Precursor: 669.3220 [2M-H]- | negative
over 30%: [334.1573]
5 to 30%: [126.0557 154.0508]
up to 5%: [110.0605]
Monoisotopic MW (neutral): 335.1645
What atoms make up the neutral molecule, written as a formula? C17H22FN3O3
Precursor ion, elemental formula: C34H43F2N6O6-
Structure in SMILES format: O=C(O)C1CCCN1CC(=O)N1CCN(c2ccc(F)cc2)CC1
Which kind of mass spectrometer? Bruker timsTOF Pro 2
Collision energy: stepped 20/40/60 eV
Collision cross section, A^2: 249.2
